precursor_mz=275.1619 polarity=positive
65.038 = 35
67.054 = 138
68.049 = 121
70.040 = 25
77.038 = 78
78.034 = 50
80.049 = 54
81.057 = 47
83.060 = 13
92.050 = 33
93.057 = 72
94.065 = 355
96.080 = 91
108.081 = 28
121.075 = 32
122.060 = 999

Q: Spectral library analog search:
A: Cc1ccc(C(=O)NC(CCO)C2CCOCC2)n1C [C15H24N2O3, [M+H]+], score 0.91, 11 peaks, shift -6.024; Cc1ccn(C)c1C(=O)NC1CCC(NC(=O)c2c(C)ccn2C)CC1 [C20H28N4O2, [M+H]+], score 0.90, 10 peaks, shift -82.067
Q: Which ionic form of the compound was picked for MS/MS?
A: [M+H]+
Q: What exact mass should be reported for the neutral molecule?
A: 274.1542
Q: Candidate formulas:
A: C13H18N6O (+1.5 ppm), C13H26N2S2 (+3.2 ppm), C12H23ClN4O (-5.2 ppm), C8H18F4N6 (+6.3 ppm), C15H24F2S (-7.5 ppm); 14 CHNOPSFCl formulas within 10 ppm
Q: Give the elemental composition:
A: C13H18N6O
Q: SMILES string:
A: Cc1ccc(C(=O)NC2CNCC2n2ccnn2)n1C
Q: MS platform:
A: Bruker timsTOF Pro 2
Q: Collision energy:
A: 60 eV
Q: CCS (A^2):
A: 162.3
